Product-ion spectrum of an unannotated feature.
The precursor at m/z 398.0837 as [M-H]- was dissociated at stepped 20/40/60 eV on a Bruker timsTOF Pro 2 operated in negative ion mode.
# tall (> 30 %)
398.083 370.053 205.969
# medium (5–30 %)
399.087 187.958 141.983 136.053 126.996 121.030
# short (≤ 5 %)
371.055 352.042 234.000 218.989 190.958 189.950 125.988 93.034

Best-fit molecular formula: C18H22ClNO5S. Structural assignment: CCOc1ccc(Cl)cc1S(=O)(=O)NCCc1ccc(OC)c(OC)c1. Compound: 5-chloro-N-[2-(3,4-dimethoxyphenyl)ethyl]-2-ethoxybenzene-1-sulfonamide.
